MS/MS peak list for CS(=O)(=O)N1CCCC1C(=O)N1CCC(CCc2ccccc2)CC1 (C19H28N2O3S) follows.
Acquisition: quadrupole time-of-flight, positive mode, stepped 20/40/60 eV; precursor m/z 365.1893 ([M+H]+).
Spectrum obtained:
70.067 : 12 (C4H8N+)
148.044 : 100 (C5H10NO2S+)
190.160 : 17 (C13H20N+)
218.155 : 19 (C14H20NO+)
287.212 : 2 (C18H27N2O+)
296.133 : 18
365.191 : 100 (C19H29N2O3S+)
